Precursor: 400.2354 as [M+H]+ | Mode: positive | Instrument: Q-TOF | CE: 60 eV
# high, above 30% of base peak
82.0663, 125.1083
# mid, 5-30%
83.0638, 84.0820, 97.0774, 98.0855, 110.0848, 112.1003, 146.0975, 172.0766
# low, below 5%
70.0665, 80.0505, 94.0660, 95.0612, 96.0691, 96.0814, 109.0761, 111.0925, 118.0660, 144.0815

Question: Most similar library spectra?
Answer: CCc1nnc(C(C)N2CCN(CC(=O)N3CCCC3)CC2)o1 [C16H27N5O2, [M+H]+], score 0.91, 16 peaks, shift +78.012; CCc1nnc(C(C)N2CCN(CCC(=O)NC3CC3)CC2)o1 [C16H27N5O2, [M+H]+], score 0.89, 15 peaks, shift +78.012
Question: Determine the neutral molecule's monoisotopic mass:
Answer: 399.2270
Question: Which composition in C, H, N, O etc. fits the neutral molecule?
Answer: C21H29N5O3
Question: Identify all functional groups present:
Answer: amide, methoxy, tertiary amine, benzene ring, piperazine
Question: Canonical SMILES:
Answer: COCc1noc(C(C)N2CCN(CC(=O)N3CCCc4ccccc43)CC2)n1
